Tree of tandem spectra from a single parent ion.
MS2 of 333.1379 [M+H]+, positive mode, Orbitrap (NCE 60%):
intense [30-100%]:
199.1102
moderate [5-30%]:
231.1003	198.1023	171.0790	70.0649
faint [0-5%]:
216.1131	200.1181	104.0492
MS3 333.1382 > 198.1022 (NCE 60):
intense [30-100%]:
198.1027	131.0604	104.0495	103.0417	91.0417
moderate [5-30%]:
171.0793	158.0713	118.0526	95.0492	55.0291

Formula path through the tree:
C16H21N4O2S+ -(C4H9NO2S)-> C12H12N3+
formula	C16H20N4O2S
smiles	O=S(=O)(c1cccc(-c2nnc3n2CCCC3)c1)N1CCCC1
